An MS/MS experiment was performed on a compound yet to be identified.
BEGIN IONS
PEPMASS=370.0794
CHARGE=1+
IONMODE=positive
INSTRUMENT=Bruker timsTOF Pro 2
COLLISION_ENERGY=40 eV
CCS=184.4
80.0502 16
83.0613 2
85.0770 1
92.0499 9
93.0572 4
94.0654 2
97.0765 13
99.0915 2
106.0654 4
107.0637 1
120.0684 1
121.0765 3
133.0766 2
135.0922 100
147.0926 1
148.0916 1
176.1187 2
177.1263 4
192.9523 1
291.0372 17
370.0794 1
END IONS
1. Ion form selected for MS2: [M+H]+
2. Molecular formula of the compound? C16H17ClFN3O2S
3. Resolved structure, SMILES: O=S(=O)(c1cccc(Cl)c1F)N1CCN(Cc2ccncc2)CC1
